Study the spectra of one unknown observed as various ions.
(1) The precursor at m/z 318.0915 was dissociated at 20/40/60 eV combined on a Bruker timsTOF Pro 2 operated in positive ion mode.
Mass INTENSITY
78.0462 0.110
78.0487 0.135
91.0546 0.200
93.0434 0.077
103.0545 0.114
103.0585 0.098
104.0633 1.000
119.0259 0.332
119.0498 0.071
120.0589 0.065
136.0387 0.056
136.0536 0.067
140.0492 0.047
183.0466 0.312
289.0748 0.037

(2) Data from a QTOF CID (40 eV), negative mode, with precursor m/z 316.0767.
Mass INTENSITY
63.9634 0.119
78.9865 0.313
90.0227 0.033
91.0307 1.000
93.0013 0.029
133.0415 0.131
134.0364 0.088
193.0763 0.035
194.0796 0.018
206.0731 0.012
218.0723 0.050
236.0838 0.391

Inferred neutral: 317.0842 from 318.0915 as [M+H]+; 317.0840 from 316.0767 as [M-H]-
{"formula": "C15H15N3O3S", "fragments": "from the [M-H]- precursor, 236.0838 C14H10N3O-; 133.0415 C7H5N2O-; 91.0307 C5H3N2-; 78.9865 CH3O2S-; 63.9634 O2S-", "smiles": "CS(=O)(=O)CC(NC(=O)c1cc(C#N)c[nH]1)c1ccccc1", "name": "4-cyano-N-(2-methanesulfonyl-1-phenylethyl)-1H-pyrrole-2-carboxamide"}
